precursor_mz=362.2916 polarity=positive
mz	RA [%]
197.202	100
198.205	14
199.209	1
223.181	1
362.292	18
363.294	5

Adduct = [M+H]+
Candidate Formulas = C20H35N5O (+0.5 ppm), C17H36FN5O2 (-2.7 ppm), C18H40N3O2P (-4.1 ppm), C19H39NO5 (+4.2 ppm), C19H40ClN3O (-4.6 ppm); 8 CHNOPSFCl formulas within 10 ppm
Formula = C20H35N5O
Smiles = CC(C)Cn1cc(NC(=O)N2CCCN(CC3CCCCC3)CC2)cn1
Instrument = Bruker timsTOF Pro 2
Collision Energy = 20 eV
Ccs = 196.7
